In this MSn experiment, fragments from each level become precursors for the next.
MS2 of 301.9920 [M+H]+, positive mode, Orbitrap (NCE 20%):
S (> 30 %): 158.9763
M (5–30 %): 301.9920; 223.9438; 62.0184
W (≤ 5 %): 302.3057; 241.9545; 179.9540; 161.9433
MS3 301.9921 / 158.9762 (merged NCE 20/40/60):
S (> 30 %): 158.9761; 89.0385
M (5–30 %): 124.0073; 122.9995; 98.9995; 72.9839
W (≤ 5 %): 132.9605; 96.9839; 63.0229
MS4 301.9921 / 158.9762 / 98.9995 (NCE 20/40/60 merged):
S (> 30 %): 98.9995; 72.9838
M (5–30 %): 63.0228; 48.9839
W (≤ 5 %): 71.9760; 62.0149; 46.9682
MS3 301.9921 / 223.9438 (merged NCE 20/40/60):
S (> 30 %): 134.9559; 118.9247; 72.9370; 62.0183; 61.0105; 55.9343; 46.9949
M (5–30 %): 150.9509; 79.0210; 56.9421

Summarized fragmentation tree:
C11H10Cl2N3OS+, minus C4H5N3OS gives C7H5Cl2+, minus C2HCl gives C5H4Cl+
Q: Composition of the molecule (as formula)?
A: C11H9Cl2N3OS
Q: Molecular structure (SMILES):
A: Cc1n[nH]c(SCc2ccc(Cl)cc2Cl)nc1=O
Q: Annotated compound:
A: 3-((2,4-dichlorobenzyl)thio)-6-methyl-1,2,4-triazin-5(4H)-one
